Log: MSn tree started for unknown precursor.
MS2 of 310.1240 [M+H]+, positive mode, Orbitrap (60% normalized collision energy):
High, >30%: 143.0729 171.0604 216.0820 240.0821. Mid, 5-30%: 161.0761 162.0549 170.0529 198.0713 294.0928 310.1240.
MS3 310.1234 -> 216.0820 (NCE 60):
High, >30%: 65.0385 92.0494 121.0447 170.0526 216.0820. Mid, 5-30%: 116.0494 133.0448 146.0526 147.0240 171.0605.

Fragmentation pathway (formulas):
C19H17FNO2+ -(C6H6O)-> C13H11FNO+
Question: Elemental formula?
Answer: C19H16FNO2
Question: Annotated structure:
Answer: CCc1c(O)cc(-c2ccc(F)cc2)n(-c2ccccc2)c1=O
